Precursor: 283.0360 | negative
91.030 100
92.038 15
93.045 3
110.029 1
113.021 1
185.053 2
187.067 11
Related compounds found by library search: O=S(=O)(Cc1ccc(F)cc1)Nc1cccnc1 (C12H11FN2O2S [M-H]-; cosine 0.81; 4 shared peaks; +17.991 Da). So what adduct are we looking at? [M-H]-. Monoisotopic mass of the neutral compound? 284.0431. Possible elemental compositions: C12H10F2N2O2S (+0.6 ppm), C13H14FO2PS (-1.2 ppm), C20H6F2 (-1.7 ppm), C8H9N6O4P (+3.5 ppm), C12H7F3N2O3 (+8.4 ppm); 50 CHNOPSFCl formulas within 10 ppm. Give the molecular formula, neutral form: C12H10F2N2O2S. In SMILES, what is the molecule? O=S(=O)(Cc1ccc(F)cc1F)Nc1ccccn1. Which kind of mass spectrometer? Bruker timsTOF Pro 2. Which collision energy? 40 eV. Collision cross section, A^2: 156.6.
